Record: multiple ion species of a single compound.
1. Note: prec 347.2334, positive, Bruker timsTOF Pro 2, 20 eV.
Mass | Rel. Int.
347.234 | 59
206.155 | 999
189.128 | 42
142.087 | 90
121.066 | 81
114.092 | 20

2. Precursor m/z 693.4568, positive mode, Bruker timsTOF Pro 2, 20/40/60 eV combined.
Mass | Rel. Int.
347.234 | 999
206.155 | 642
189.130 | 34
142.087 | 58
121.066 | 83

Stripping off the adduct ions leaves 346.2261 from 347.2334 as [M+H]+, 346.2248 from 693.4568 as [2M+H]+.
{"formula": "C20H30N2O3", "fragments": "from the [M+H]+ precursor, 206.155 C13H20NO+, 189.128 C13H17O+, 142.087 C7H12NO2+, 121.066 C8H9O+", "smiles": "COc1ccc(C2CCCCCN2C(=O)CNC(=O)C(C)(C)C)cc1"}
